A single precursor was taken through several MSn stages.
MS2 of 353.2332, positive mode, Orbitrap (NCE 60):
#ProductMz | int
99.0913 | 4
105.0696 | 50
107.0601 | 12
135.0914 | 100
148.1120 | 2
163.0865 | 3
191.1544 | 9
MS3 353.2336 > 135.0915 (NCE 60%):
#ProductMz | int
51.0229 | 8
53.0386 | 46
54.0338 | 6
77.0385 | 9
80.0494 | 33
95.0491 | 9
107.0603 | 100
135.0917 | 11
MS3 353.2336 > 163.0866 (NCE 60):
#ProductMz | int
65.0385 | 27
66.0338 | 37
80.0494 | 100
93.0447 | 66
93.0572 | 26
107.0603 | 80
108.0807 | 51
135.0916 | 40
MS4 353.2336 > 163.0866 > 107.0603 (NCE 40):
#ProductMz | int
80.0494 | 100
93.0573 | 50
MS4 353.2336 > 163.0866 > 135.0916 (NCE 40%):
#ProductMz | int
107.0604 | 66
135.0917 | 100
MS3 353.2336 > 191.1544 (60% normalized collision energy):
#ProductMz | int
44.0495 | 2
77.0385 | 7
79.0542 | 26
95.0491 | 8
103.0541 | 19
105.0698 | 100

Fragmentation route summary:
C21H29N4O+ -(C13H18N2O)-> C8H11N2+
C21H29N4O+ -(C12H18N2)-> C9H11N2O+ -(C3H4O)-> C6H7N2+
C21H29N4O+ -(C12H18N2)-> C9H11N2O+ -(CO)-> C8H11N2+
C21H29N4O+ -(C9H10N2O)-> C12H19N2+
Q: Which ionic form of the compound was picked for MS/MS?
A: [M+H]+
Q: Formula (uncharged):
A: C21H28N4O
Q: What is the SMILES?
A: O=C(Cc1cnn2c1CCCC2)N1CCN(CCc2ccccc2)CC1
